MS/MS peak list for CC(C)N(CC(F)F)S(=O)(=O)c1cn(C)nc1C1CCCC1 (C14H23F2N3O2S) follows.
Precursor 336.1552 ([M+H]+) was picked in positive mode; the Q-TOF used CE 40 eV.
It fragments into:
[83.0613, 9]
[109.0766, 34]
[122.0844, 4]
[145.0073, 100]
[151.1237, 13]
[226.0466, 14]
[294.1091, 87]
[336.1560, 5]
